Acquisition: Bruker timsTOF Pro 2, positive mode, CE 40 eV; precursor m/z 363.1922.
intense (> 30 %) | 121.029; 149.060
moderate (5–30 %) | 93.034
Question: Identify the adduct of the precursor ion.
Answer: [M+H]+
Question: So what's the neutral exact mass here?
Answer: 362.1842
Question: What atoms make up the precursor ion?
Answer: C19H27N2O5+
Question: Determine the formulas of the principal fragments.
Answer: 149.060 C9H9O2+, 121.029 C7H5O2+, 93.034 C6H5O+
Question: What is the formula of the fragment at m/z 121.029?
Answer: C7H5O2+
Question: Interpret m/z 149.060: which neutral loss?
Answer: C10H18N2O3
Question: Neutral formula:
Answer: C19H26N2O5
Question: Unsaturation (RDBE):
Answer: 8
Question: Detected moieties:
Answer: amide, benzene ring, piperidine
Question: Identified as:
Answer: N-[1-(4-ethoxybenzoyl)piperidin-4-yl]-1,4-dioxane-2-carboxamide
Question: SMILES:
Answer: CCOc1ccc(C(=O)N2CCC(NC(=O)C3COCCO3)CC2)cc1
